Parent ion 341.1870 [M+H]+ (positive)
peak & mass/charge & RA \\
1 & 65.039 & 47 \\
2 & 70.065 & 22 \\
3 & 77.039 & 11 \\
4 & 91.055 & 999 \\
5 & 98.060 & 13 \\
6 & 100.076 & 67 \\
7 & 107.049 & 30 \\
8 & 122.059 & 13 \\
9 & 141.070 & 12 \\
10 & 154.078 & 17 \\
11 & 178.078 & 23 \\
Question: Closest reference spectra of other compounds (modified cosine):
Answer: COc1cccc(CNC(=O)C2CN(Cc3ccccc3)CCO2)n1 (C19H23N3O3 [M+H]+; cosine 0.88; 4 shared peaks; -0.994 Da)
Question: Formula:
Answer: C20H24N2O3
Question: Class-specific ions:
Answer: 100.076 = methylene-morpholinium, 91.055 = benzyl/tropylium
Question: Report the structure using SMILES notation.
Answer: CN1CCOC(C(=O)NCc2ccccc2OCc2ccccc2)C1
Question: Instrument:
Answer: Bruker timsTOF Pro 2
Question: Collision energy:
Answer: 60 eV
Question: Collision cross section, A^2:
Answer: 177.7
